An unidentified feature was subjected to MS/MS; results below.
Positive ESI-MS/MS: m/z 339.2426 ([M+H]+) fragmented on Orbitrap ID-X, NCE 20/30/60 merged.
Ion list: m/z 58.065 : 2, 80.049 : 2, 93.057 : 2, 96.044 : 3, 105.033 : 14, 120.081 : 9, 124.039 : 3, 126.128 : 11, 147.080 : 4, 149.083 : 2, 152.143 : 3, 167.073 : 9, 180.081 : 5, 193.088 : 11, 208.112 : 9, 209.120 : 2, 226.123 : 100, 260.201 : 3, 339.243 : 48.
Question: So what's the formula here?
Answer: C22H30N2O
Question: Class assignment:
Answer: Benzenoids > Benzene and substituted derivatives > Phenylbutylamines
Question: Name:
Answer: Pirmenol
Question: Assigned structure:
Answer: CC1CCCC(C)N1CCCC(O)(c1ccccc1)c1ccccn1
